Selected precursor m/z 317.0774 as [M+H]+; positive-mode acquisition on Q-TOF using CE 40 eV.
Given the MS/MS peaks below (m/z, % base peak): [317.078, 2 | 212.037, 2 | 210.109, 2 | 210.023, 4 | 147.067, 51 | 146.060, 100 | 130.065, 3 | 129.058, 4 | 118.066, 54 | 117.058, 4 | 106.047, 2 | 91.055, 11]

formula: C13H14F2N2O3S
groups: lactam; sulfonamide; benzene ring; pyrrolidine
smiles: O=C1NCCc2ccc(S(=O)(=O)N3CC(F)C(F)C3)cc21
